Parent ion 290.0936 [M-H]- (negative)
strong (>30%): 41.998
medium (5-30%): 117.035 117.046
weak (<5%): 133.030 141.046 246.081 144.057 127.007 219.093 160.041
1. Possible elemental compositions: C17H13N3O2 (+0.3 ppm), C10H18F4NO2P (-0.9 ppm), C10H13N9S (-2.0 ppm), C11H19Cl2N5 (-3.0 ppm), C14H14FN3O3 (-3.6 ppm); 18 CHNOPSFCl formulas within 5 ppm
2. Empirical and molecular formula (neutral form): C17H13N3O2
3. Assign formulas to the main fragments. 117.046 C7H5N2-; 117.035 C8H5O-; 41.998 CNO-
4. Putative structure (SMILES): O=C(NCc1nc2ccccc2[nH]1)c1coc2ccccc12
5. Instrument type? Orbitrap ID-X
6. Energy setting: NCE 60%
